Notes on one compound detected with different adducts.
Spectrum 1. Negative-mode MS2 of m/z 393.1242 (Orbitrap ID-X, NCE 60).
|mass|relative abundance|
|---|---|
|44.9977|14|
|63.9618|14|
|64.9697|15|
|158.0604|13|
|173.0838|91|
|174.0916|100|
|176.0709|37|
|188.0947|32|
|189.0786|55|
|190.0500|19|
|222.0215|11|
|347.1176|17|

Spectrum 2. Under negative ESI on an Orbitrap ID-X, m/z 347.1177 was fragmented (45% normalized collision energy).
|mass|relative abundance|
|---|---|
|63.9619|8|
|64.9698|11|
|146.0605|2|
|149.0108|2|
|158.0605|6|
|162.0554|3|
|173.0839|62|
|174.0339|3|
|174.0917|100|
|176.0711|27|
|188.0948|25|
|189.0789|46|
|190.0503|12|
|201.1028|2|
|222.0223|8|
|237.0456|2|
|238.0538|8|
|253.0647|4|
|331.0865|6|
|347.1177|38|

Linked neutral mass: 348.1260 from 393.1242 as [M+HCOO]-; 348.1250 from 347.1177 as [M-H]-
Based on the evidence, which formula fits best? C16H20N4O3S. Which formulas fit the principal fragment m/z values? from the [M-H]- precursor, 238.0538 C11H12NO3S-; 222.0223 C10H8NO3S-; 174.0917 C11H12NO-; 64.9698 HO2S-; 63.9619 O2S-. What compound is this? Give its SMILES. Cn1ccc(CNS(=O)(=O)c2ccc3c(c2)C(C)(C)CC(=O)N3)n1.
